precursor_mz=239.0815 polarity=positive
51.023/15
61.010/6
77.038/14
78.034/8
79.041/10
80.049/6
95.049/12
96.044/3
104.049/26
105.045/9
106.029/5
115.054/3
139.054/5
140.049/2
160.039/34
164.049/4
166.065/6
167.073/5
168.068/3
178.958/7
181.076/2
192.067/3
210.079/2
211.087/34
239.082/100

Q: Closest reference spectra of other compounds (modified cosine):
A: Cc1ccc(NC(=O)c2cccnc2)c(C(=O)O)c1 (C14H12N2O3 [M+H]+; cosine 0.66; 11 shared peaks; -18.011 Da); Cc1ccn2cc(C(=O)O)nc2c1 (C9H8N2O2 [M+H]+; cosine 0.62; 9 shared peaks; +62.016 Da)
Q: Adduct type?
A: [M+H-H2O]+
Q: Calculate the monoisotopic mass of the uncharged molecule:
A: 256.0848
Q: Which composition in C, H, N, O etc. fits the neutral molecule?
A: C14H12N2O3
Q: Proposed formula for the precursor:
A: C14H11N2O2+
Q: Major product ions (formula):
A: 211.087 C13H11N2O+, 160.039 C9H6NO2+, 105.045 C6H5N2+, 104.049 C7H6N+, 95.049 C6H7O+, 79.041 C5H5N+, 78.034 C5H4N+, 77.038 C6H5+
Q: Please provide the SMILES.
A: Cc1cccc(C(=O)O)c1NC(=O)c1ccncc1
Q: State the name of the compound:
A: 3-methyl-2-(pyridine-4-amido)benzoic acid
Q: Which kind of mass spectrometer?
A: Orbitrap ID-X, MSn scans merged into one pseudo-MS2
Q: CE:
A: stepped or merged NCE 20/40/60
